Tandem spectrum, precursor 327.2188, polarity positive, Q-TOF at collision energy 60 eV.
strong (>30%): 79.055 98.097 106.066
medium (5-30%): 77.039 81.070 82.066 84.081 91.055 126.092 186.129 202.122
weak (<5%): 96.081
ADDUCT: [M+H]+
NEUTRAL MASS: 326.2107
PRECURSOR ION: C19H27N4O+
FORMULA: C19H26N4O
GROUPS: amide, tertiary amine, benzene ring, piperidine, pyrazole
SMILES: Cc1cc(C)n(CC2CCCCN2C(C(N)=O)c2ccccc2)n1
